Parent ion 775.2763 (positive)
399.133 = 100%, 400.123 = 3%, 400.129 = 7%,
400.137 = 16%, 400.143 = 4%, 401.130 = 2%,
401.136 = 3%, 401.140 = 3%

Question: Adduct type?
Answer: [2M+Na]+
Question: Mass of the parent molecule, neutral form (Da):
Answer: 376.1423
Question: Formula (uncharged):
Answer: C22H20N2O4
Question: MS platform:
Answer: Bruker timsTOF Pro 2
Question: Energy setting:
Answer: 60 eV
Question: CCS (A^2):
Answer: 254.9
